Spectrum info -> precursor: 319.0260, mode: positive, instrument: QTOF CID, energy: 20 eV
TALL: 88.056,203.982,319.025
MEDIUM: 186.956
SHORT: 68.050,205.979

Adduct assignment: [M+H]+
Annotated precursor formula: C12H14BrF2N2O+
Identify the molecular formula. C12H13BrF2N2O
double_bond_equivalents: 6
What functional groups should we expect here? amide, secondary amine, benzene ring, pyrrolidine, aryl fluoride, aryl bromide
Which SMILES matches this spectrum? O=C(NCc1cc(F)ccc1Br)C1CC(F)CN1
What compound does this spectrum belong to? (2R,4S)-N-[(2-bromo-5-fluorophenyl)methyl]-4-fluoropyrrolidine-2-carboxamide
